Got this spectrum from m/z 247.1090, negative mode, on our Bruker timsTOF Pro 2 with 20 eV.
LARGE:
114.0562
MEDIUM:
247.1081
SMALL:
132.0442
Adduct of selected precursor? [M-H]-
Which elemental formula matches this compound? C13H16N2O3
Which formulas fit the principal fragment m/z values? 114.0562 C5H8NO2-
Name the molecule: 1-[3-(pyridin-4-yl)propanoyl]pyrrolidine-2-carboxylic acid
Molecular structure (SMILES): c1cc(CCC(=O)N2CCCC2C(=O)O)ccn1
